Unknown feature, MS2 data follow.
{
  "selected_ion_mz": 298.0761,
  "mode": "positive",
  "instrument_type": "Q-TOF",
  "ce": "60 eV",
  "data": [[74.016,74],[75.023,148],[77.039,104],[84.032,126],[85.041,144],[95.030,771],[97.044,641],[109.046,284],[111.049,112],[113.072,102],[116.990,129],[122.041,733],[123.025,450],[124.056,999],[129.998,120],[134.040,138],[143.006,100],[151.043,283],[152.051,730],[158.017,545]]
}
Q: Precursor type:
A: [M+H]+
Q: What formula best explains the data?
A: C13H13ClFN3O2
Q: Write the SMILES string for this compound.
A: c1cc(F)cc(Cl)c1NC(=O)COc1cnn(CC)c1
